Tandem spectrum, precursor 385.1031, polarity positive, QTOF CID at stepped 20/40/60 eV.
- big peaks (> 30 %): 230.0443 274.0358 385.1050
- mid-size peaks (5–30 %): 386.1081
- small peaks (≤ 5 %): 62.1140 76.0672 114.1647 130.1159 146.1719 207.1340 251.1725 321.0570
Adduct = [M+Na]+
Formula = C17H19ClN4O3
Precursor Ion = C17H19ClN4NaO3+
Fragments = 230.0443 C10H10ClN3Na+
Smiles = C1CCCN(C(=O)c2nc(CC)n(-c3ccccc3Cl)n2)C1C(=O)O
